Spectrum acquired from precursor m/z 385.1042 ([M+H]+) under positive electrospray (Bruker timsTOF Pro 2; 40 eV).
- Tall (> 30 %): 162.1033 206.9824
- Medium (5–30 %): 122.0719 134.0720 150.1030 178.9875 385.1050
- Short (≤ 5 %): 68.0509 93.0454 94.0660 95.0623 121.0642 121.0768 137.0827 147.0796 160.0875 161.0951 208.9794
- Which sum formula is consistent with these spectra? C17H16ClF3N4O
- Which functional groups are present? amide; benzene ring; trifluoromethyl; aryl chloride
- Elucidated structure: O=C(NCc1nnc(C2CC2)n1C1CC1)c1ccc(Cl)c(C(F)(F)F)c1
- Best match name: 4-chloro-N-[(4,5-dicyclopropyl-4H-1,2,4-triazol-3-yl)methyl]-3-(trifluoromethyl)benzamide
